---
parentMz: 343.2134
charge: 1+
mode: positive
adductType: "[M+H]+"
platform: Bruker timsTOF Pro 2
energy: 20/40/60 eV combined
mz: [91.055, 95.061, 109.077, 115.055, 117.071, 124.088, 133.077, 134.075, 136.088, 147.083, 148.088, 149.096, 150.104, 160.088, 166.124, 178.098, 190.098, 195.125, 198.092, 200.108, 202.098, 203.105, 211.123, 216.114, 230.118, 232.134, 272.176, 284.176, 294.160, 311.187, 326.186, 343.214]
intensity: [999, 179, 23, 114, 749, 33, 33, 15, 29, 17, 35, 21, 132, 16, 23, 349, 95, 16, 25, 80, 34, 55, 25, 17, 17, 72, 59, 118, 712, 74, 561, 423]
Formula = C19H26N4O2
Smiles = COCC(Cc1ccccc1)NC1CCC(=O)NC1c1ccnn1C
